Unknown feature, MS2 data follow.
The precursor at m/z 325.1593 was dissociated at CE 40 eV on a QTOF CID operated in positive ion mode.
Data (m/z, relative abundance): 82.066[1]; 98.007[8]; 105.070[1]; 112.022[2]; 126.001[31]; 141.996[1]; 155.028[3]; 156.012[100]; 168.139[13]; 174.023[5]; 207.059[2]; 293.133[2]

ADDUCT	[M+H]+
FORMULA	C16H24N2O3S
SMILES	COCc1nc(C(=O)N2CCC(C3CCCOC3)CC2)cs1
